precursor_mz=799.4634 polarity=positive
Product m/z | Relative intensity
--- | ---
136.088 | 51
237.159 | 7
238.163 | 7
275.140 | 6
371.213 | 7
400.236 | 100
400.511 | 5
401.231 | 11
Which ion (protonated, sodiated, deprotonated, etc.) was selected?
[2M+H]+
exact_mass_neutral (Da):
399.2270
Neutral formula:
C21H29N5O3
Which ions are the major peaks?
400.236 C21H30N5O3+, 275.140 C15H19N2O3+, 237.159 C13H21N2O2+, 136.088 C7H10N3+
Structure, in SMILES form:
COc1cc(NC2CCN(C(=O)C3NCCc4c3cnn4C)CC2)cc(OC)c1
MS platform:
Bruker timsTOF Pro 2
Which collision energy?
stepped 20/40/60 eV
Collision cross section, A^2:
282.7
